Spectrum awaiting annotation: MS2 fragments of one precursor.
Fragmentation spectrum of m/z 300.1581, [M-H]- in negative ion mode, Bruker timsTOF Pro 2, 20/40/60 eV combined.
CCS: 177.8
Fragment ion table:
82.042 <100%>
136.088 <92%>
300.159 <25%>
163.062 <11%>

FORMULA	C14H19N7O
SMILES	O=C(Nc1ccnn1C1CCC1)NC1CCCn2ncnc21
